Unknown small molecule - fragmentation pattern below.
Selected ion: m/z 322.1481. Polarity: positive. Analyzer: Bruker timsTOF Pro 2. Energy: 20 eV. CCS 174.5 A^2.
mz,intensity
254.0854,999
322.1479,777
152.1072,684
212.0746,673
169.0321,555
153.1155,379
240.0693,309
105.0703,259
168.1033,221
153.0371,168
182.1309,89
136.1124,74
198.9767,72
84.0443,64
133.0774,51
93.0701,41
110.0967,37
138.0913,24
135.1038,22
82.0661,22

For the [M+H-H2O]+ case the neutral comes to 322.1481 + 17.0033 = 339.1514 Da.
Candidates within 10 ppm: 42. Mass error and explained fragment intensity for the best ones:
C10H25N7O2S2 +0.8 ppm, 85%
C15H19F2N5O2 +2.1 ppm, 87%
C17H25NO4S +2.8 ppm, 92%
Most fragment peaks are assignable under C17H25NO4S, so it is kept (+2.8 ppm, RDBE 6).
Fragment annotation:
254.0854 C12H16NO3S+, loss of C5H8
212.0746 C10H14NO2S+, loss of C7H10O
169.0321 C8H9O2S+, loss of C9H15NO
153.1155 C9H15NO+, loss of C8H9O2S
152.1072 C9H14NO+, loss of C8H10O2S
What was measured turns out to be Cc1ccc(S(=O)(=O)N2CCOCC2C2CCCC2O)cc1C, i.e. C17H25NO4S.
